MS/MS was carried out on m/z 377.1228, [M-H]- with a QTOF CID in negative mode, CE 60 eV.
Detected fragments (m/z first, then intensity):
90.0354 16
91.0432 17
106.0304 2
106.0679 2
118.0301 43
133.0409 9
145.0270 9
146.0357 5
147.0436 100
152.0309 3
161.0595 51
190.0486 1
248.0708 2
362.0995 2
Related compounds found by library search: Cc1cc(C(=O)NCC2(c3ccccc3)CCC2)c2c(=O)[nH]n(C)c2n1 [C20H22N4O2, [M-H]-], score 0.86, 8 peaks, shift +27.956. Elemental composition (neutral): C18H17F3N4O2. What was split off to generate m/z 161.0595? C10H8N4O2. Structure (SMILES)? Cc1cc(C(=O)NC(C)c2ccc(C(F)(F)F)cc2)c2c(=O)[nH]n(C)c2n1.
